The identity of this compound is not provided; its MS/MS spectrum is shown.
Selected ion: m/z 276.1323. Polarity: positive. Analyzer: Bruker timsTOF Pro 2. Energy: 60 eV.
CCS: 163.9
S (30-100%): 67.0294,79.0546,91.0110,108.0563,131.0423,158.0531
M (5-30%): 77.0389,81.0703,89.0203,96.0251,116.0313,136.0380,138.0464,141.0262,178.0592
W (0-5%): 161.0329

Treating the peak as [M+H]+ leaves a neutral of 276.1323 - 1.0073 = 275.1250 Da.
Of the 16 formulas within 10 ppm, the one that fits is C12H16F3N3O (+1.7 ppm, RDBE 5).
Interpretation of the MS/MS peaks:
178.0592 C6H7F3N3+, loss of C6H10O
161.0329 C6H4F3N2+, loss of C6H13NO
141.0262 C6H3F2N2+, loss of C6H14FNO
138.0464 C6H5FN3+, loss of C6H12F2O
81.0703 C6H9+, loss of C6H8F3N3O
79.0546 C6H7+, loss of C6H10F3N3O
77.0389 C6H5+, loss of C6H12F3N3O
The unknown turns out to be (1r,4r)-4-{[4-methyl-6-(trifluoromethyl)pyrimidin-2-yl]amino}cyclohexan-1-ol; its formula is C12H16F3N3O and its SMILES is Cc1cc(C(F)(F)F)nc(NC2CCC(O)CC2)n1.
